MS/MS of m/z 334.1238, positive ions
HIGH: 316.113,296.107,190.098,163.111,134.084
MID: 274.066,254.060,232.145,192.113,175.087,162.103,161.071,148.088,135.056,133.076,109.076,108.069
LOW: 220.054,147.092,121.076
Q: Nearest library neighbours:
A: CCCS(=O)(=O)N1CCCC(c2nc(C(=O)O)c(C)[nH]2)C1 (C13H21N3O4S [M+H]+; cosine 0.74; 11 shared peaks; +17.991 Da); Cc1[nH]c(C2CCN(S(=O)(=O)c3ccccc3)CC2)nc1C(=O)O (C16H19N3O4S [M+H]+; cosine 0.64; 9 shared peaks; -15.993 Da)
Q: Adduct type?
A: [M+H]+
Q: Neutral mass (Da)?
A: 333.1159
Q: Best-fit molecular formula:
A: C13H20FN3O4S
Q: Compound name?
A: 2-[1-(3-fluoropropanesulfonyl)piperidin-3-yl]-4-methyl-1H-imidazole-5-carboxylic acid
Q: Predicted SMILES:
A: Cc1nc(C2CCCN(S(=O)(=O)CCCF)C2)[nH]c1C(=O)O
Q: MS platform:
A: Bruker timsTOF Pro 2
Q: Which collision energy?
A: 40 eV
Q: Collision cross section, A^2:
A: 174.1
